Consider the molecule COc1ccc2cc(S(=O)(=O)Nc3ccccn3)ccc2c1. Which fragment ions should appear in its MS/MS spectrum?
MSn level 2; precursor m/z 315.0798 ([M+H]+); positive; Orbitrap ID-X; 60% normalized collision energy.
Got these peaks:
- S >30%: 94.052 / 142.041 / 145.065 / 157.065 / 173.060 / 175.076 / 185.071 / 206.084
